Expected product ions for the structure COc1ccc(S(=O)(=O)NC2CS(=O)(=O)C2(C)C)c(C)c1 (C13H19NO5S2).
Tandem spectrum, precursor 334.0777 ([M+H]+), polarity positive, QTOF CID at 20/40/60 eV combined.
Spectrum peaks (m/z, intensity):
121.0653 (100), 185.0276 (84), 77.0388 (28), 91.0547 (24), 137.0602 (22), 106.0434 (8), 187.0256 (6), 270.1168 (5), 106.0403 (5), 84.0812 (4), 122.0755 (4), 270.0997 (4), 109.0671 (4), 85.0860 (4), 111.0251 (4), 67.0524 (4), 169.0314 (3), 149.0694 (3), 85.0269 (3)
